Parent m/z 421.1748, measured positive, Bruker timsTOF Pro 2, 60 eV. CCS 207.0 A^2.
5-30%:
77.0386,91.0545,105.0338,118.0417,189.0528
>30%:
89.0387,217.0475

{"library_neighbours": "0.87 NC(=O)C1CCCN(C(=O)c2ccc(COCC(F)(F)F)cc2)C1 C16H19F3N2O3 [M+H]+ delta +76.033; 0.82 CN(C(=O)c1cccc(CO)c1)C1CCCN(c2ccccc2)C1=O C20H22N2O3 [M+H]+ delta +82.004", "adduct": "[M+H]+", "neutral_mass": "420.1661", "formula": "C22H23F3N2O3", "precursor_ion": "C22H24F3N2O3+", "fragments": "217.0475 C10H8F3O2+; 189.0528 C9H8F3O+; 118.0417 C8H6O+; 105.0338 C7H5O+; 91.0545 C7H7+; 89.0387 C7H5+; 77.0386 C6H5+", "groups": "amide; benzene ring; piperidine; trifluoromethyl", "smiles": "O=C(NC1CCN(C(=O)c2ccc(COCC(F)(F)F)cc2)CC1)c1ccccc1"}
